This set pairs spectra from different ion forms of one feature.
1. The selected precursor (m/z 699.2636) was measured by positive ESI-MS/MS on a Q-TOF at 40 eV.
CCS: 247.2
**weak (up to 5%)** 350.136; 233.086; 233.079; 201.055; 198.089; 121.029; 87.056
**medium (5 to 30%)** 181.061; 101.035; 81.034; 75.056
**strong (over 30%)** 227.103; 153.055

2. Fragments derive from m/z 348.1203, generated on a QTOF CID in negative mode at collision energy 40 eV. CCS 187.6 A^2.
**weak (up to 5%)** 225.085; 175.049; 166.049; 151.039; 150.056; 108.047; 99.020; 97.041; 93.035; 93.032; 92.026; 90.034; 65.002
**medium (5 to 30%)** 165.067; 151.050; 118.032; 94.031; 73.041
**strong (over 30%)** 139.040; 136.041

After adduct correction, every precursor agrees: 349.1282 from 699.2636 as [2M+H]+; 349.1276 from 348.1203 as [M-H]-.
{"formula": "C16H19N3O6", "fragments": "from the [M-H]- precursor, 139.040 C7H7O3-; 136.041 C7H6NO2-; 118.032 C7H4NO-; 94.031 C5H4NO-; 73.041 C2H5N2O-", "smiles": "C(=O)(OC)c1cc(CNC(=O)CNC(=O)NCc2ccco2)oc1C"}
